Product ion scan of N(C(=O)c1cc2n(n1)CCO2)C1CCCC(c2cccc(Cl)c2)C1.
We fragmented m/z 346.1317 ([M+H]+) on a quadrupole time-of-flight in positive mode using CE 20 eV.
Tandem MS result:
125.017:8[C7H6Cl+] 137.035:78[C6H5N2O2+] 154.062:92[C6H8N3O2+] 193.078:4[C12H14Cl+] 346.133:100[C18H21ClN3O2+]
CCS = 180.1
